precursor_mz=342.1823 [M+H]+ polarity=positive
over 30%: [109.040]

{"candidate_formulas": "C9H24FN9O2S (-2.2 ppm), C19H23N3O3 (+3.2 ppm), C9H21F6N7 (-3.6 ppm); 40 CHNOPSFCl formulas within 10 ppm", "formula": "C19H23N3O3", "fragments": "109.040 C5H5N2O+", "smiles": "CCOC(=O)C(Cc1ccccc1)N(C(=O)c1cnn(C)c1)C1CC1", "instrument": "Bruker timsTOF Pro 2", "collision_energy": "40 eV", "ccs": "177.4"}
